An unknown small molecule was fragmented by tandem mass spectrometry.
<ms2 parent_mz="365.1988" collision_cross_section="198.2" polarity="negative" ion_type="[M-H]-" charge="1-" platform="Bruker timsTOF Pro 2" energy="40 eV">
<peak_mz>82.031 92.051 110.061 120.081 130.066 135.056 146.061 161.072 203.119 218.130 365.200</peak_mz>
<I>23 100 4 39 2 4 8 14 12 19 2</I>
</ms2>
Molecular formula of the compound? C21H26N4O2
Canonical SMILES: Cc1ccc(C(=O)N2CCN(CC(=O)Nc3c(C)cccc3C)CC2)cn1
Name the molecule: N-(2,6-dimethylphenyl)-2-[4-(6-methylpyridine-3-carbonyl)piperazin-1-yl]acetamide
